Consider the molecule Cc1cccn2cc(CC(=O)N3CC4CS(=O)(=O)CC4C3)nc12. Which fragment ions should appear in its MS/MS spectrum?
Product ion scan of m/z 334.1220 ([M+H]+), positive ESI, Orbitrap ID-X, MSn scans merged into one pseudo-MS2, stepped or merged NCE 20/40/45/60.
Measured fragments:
334.1219 39 C16H20N3O3S+
270.1603 4 C16H20N3O+
173.0710 14 C10H9N2O+
145.0759 100 C9H9N2+
119.0603 45 C7H7N2+
110.0599 23 C6H8NO+
92.0494 8 C6H6N+
65.0385 15 C5H5+
